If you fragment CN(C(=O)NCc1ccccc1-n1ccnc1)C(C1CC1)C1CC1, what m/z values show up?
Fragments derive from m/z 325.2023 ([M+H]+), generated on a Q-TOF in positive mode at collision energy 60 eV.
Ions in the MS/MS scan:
m/z (Th): 67.055 77.039 79.055 80.063 89.039 91.055 93.071 95.086 96.081 103.055 116.050 117.058 129.059 130.066 131.062 155.061 156.069 157.077 169.077 200.082
Height: 0.12 0.53 0.18 0.18 0.03 0.37 0.46 0.45 0.04 0.31 0.11 0.06 0.04 1.00 0.03 0.14 0.66 0.96 0.03 0.22
CCS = 181.9
